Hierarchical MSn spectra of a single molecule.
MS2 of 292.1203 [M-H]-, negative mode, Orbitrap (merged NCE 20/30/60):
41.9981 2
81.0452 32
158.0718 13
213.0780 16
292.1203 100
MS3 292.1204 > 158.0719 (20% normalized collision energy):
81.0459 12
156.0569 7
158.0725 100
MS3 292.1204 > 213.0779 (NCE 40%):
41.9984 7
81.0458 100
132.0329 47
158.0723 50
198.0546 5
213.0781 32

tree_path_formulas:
C16H14N5O- -(C7H6N2O)-> C9H8N3-
C16H14N5O- -(C5H5N)-> C11H9N4O-
- Which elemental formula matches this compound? C16H15N5O
- What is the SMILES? Cc1nccn1-c1ccc(CNC(=O)c2cccnc2)cn1
